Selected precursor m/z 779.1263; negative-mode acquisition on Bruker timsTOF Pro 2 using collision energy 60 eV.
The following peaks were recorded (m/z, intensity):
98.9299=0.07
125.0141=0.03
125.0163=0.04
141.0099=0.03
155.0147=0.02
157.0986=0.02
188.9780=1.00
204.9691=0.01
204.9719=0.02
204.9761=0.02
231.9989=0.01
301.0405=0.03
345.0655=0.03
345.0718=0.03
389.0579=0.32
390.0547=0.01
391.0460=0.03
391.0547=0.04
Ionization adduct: [2M-H]-
Give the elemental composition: C15H19ClN2O6S
Canonical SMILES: CC(=O)NCC1CN(S(=O)(=O)c2cc(C(=O)O)cc(C)c2Cl)CCO1
